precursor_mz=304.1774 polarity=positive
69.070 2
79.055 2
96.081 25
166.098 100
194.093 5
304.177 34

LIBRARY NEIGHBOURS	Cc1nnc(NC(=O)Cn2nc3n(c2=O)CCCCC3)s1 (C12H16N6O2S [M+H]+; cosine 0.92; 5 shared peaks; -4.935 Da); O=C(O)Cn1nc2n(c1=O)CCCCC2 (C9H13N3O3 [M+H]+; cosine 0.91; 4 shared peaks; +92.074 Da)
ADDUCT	[M+H]+
FORMULA	C15H21N5O2
SMILES	N#CCCN(C(=O)Cn1nc2n(c1=O)CCCCC2)C1CC1
INSTRUMENT	Bruker timsTOF Pro 2
COLLISION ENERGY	20/40/60 eV combined
CCS	166.5
